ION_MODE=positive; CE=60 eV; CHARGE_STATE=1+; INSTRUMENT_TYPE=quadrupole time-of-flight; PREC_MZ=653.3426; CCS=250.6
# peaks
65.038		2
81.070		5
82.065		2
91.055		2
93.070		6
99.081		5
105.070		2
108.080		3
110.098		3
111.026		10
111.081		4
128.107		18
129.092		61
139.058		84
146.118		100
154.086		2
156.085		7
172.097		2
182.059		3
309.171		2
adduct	[2M+H]+
formula	C16H26N2O3S
fragments	146.118 C7H16NO2+; 139.058 C8H11S+; 129.092 C7H13O2+
groups	alcohol; urea; thiophene
smiles	Cc1ccc(CC(C)NC(=O)NCC2(CO)CCOCC2)s1
